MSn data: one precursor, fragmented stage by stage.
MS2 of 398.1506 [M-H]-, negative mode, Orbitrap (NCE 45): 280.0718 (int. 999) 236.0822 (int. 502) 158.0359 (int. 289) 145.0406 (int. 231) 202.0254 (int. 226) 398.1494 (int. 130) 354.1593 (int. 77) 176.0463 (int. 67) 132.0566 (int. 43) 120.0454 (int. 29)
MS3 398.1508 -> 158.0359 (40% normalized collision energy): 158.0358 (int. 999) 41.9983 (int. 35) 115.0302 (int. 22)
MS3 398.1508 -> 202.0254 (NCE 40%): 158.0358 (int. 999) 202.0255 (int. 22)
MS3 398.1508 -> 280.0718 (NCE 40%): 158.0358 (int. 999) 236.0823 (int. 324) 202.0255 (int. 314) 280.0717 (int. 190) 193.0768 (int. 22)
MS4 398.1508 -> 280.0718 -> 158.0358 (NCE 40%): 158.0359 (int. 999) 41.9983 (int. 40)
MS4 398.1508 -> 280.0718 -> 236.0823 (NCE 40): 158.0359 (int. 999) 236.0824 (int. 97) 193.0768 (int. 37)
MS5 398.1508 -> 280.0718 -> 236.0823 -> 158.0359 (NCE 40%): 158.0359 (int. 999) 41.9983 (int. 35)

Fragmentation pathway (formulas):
C24H20N3O3- -(C16H16O2)-> C8H4N3O-
C24H20N3O3- -(C15H16)-> C9H4N3O3-
C24H20N3O3- -(C9H10)-> C15H10N3O3- -(C7H6O2)-> C8H4N3O-
C24H20N3O3- -(C9H10)-> C15H10N3O3- -(CO2)-> C14H10N3O- -(C6H6)-> C8H4N3O-
Molecular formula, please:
C24H21N3O3
Enter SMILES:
C(Cc1ccccc1)Cn1c(NC(=O)c2ccccc2)nc2cc(C(=O)O)ccc21
